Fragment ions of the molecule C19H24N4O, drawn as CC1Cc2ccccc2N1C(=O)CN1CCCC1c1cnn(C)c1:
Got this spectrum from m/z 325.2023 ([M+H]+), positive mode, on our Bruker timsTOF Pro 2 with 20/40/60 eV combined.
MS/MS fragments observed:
    (77.0385 5)
    (82.0653 16)
    (84.0812 3)
    (93.0572 7)
    (94.0654 15)
    (95.0607 100)
    (106.0654 6)
    (108.0811 8)
    (119.0628 4)
    (120.0683 5)
    (133.0765 10)
    (134.0967 14)
    (135.0920 88)
    (164.1186 79)
    (243.1496 62)
    (325.2024 47)
